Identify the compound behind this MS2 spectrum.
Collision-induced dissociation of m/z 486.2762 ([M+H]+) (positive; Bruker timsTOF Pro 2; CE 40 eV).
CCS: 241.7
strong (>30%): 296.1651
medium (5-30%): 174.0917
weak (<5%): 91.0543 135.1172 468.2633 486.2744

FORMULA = C30H35N3O3
SMILES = O=C(NC1CCN(Cc2ccccc2)C1=O)c1ccc(CNC(=O)C23CC4CC(CC(C4)C2)C3)cc1
NAME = N-({4-[(1-benzyl-2-oxopyrrolidin-3-yl)carbamoyl]phenyl}methyl)adamantane-1-carboxamide
